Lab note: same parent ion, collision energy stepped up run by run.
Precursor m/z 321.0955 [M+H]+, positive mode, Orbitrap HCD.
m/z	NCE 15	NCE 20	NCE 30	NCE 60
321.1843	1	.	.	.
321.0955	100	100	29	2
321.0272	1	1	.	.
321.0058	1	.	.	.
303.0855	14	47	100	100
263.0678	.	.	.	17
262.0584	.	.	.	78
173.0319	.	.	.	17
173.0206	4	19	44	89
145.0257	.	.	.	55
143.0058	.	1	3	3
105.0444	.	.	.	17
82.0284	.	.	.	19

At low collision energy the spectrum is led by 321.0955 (C15H12F3N4O+); at high energy, 303.0855 (C15H10F3N4+) takes over.
Q: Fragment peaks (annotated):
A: 303.0855 C15H10F3N4+, 173.0206 C8H4F3O+, 145.0257 C7H4F3+
Q: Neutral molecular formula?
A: C15H11F3N4O
Q: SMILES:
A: c1(C)nc2c(NC(=O)c3cccc(C(F)(F)F)c3)cccn2n1
Q: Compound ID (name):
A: N-{2-METHYL-[1,2,4]TRIAZOLO[1,5-A]PYRIDIN-8-YL}-3-(TRIFLUOROMETHYL)BENZAMIDE
